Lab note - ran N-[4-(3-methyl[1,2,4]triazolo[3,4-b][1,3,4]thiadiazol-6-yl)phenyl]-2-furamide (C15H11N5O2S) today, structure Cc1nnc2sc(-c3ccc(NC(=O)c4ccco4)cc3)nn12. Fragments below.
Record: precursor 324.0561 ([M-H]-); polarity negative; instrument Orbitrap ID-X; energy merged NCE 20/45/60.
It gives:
Big peaks (> 30 %):
143.0243, 211.0508, 324.0563
Mid-size peaks (5–30 %):
41.9980, 67.0183, 113.0048, 117.0452
Small peaks (≤ 5 %):
57.9751, 158.0352, 225.0536
